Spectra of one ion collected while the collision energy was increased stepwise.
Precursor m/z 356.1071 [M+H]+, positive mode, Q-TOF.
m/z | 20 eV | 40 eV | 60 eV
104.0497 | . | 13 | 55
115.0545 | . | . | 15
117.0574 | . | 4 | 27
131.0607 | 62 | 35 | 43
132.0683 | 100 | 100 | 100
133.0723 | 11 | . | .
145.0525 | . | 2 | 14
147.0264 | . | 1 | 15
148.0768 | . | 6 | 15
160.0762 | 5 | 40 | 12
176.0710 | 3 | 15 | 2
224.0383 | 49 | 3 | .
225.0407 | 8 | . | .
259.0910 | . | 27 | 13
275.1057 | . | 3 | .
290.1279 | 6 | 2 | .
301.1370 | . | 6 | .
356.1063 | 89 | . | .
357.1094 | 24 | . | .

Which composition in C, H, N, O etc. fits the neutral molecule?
C18H17N3O3S
Structural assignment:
CC1(C)C(=O)Nc2ccc(S(=O)(=O)Nc3cccc4cc[nH]c34)cc21
